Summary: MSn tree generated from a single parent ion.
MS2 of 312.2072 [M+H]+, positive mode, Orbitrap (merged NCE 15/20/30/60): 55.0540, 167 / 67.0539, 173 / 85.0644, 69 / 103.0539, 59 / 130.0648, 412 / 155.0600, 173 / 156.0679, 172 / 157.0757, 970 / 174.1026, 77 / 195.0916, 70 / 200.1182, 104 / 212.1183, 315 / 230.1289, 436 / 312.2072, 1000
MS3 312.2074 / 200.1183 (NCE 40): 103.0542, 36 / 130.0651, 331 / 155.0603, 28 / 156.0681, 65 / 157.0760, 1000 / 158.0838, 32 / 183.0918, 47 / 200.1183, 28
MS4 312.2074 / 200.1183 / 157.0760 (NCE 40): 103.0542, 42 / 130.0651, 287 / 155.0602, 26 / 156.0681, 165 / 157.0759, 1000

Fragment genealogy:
C19H26N3O+, minus C7H12O gives C12H14N3+, minus C2H5N gives C10H9N2+
1. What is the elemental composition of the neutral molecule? C19H25N3O
2. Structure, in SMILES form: c1ccc(-n2ccnc2)c(CNC2CCOC3(CCCC3)C2)c1
